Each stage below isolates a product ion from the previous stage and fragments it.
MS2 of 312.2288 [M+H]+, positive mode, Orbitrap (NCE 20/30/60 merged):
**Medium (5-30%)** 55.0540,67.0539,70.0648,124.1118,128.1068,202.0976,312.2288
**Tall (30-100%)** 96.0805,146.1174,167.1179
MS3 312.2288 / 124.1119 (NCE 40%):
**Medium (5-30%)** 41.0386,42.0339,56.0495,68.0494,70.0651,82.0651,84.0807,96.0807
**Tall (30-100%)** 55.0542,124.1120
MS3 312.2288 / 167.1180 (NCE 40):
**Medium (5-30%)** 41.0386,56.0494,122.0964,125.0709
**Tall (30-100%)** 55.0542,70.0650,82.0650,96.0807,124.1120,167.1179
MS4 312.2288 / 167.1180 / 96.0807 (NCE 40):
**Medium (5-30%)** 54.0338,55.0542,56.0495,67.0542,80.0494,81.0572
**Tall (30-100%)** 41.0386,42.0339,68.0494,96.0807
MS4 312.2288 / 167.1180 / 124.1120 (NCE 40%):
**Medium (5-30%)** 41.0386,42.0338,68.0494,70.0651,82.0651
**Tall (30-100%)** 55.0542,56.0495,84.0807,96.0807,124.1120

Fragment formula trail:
C16H30N3O3+, minus C8H16N2O3 gives C8H14N+
C16H30N3O3+, minus C7H15NO2 gives C9H15N2O+, minus C3H5NO gives C6H10N+
C16H30N3O3+, minus C7H15NO2 gives C9H15N2O+, minus CHNO gives C8H14N+
Formula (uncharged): C16H29N3O3
Which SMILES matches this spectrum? COCC1(O)CCN(C(=O)NC2CCN(C3CC3)CC2)CC1
